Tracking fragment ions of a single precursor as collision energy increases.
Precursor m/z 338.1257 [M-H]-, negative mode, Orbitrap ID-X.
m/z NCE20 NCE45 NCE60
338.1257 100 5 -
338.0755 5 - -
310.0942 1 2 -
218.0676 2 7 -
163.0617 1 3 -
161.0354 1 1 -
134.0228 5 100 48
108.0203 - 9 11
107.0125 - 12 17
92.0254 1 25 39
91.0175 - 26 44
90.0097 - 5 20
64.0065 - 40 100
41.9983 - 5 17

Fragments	134.0228 C5H2N4O-, 41.9983 CNO-
Formula	C17H17N5O3
Smiles	CCOc1nccn2c(CNC(=O)c3ccc(C(C)=O)cc3)nnc12
